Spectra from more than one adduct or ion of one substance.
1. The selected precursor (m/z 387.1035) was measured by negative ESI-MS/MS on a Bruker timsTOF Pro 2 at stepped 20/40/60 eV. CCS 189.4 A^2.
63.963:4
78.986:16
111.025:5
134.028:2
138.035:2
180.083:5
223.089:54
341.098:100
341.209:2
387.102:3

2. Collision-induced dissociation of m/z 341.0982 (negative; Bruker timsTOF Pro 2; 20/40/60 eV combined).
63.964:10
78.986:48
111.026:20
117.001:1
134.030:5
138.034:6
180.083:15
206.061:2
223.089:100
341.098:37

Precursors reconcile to 342.1053 from 387.1035 as [M+HCOO]-; 342.1055 from 341.0982 as [M-H]-.
FORMULA	C15H19FN2O4S
FRAGMENTS	from the [M+HCOO]- precursor, 341.098 C15H18FN2O4S-; 223.089 C11H12FN2O2-; 180.083 C10H11FNO-; 111.025 C6H4FO-; 78.986 CH3O2S-
SMILES	O=C(NC1CCS(=O)(=O)C1)NC1CCCOc2ccc(F)cc21
